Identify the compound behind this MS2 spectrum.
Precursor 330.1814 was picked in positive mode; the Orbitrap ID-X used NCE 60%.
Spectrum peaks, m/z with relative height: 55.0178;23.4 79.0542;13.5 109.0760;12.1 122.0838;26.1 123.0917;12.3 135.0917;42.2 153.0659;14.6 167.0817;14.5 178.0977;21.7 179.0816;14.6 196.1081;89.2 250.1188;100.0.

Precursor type [M+H]+; M(neutral) = 330.1814 - 1.0073 = 329.1741 Da.
There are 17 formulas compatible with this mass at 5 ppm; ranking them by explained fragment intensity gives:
C18H23N3O3 +0.6 ppm, 100%
C15H24FN3O4 -2.9 ppm, 74%
C12H24N7O2P +3.7 ppm, 74%
C13H24ClN7O +3.2 ppm, 70%
Looks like C18H23N3O3 is the answer: fragments fit, +0.6 ppm, RDBE 9.
Working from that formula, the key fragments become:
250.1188 C12H16N3O3+, loss of C6H8
196.1081 C9H14N3O2+, loss of C9H10O
179.0816 C9H11N2O2+, loss of C9H13NO
178.0977 C9H12N3O+, loss of C9H12O2
135.0917 C8H11N2+, loss of C10H13NO3
122.0838 C7H10N2+, loss of C11H14NO3
55.0178 C3H3O+, loss of C15H21N3O2
Portions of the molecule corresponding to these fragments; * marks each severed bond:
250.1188 *CC(*)C(=O)N1CC(C(=O)O)C(c2cncn2C)C1
196.1081 *N1CC(C(=O)O)C(c2cncn2C)C1
179.0816 *CC(C(=O)O)C(C*)c1cncn1C
Output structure Cn1cncc1C1CN(C(=O)C2CC3C=CC2CC3)CC1C(=O)O, formula C18H23N3O3.
